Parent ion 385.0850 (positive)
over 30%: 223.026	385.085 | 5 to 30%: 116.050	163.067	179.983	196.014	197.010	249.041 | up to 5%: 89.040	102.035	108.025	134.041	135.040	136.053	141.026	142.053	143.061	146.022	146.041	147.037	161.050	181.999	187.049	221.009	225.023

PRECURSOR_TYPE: [M+H]+
Which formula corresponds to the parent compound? C17H13ClF4N4
What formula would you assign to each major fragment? 223.026 C8H7ClF3N2+; 179.983 C6H2ClF3N+; 163.067 C9H8FN2+
Give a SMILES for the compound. c1c(C(F)(F)F)cnc(N2CCN(c3ccc(C#N)cc3F)CC2)c1Cl
Which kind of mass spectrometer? Bruker timsTOF Pro 2
Which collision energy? stepped 20/40/60 eV
CCS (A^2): 185.9
